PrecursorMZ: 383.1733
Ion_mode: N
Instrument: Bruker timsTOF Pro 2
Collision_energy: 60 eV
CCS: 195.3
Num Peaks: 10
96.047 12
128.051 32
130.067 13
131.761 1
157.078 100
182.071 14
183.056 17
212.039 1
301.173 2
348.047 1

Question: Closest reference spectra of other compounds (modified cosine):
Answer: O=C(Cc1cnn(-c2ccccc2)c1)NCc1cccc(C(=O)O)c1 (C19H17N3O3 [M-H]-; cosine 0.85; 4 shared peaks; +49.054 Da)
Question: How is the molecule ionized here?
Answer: [M+HCOO]-
Question: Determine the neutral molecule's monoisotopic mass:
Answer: 338.1743
Question: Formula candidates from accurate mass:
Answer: C19H22N4O2 (+2.4 ppm), C9H20F2N10O2 (+3.6 ppm), C16H26N4O2S (-7.5 ppm), C14H20F2N8 (-8.3 ppm); 38 CHNOPSFCl formulas within 10 ppm
Question: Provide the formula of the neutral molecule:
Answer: C19H22N4O2
Question: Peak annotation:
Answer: 183.056 C11H7N2O-; 157.078 C10H9N2-; 128.051 C9H6N-
Question: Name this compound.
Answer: 3-[1-(3,5-dimethyl-1,2-oxazol-4-yl)propyl]-1-[(quinolin-6-yl)methyl]urea
Question: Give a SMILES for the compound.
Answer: CCC(NC(=O)NCc1ccc2ncccc2c1)c1c(C)noc1C
